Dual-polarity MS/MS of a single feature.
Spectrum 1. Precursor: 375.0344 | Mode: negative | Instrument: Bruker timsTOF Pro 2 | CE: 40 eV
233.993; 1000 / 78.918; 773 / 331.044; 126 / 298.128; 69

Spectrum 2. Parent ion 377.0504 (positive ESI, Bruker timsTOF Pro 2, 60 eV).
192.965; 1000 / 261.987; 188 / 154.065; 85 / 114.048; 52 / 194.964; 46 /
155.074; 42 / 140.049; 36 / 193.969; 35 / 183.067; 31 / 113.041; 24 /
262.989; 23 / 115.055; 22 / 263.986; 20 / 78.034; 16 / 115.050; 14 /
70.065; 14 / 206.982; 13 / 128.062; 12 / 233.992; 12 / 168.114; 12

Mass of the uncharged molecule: 376.0417 from 375.0344 as [M-H]-, 376.0431 from 377.0504 as [M+H]+.
FORMULA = C17H17BrN2O3
FRAGMENTS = from the [M-H]- precursor, 331.044 C16H16BrN2O-, 233.993 C11H9BrN-, 78.918 Br-
SMILES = N1(C(=O)c2ccc(-c3ccc(Br)cc3)n2C)CCC(C(=O)O)C1
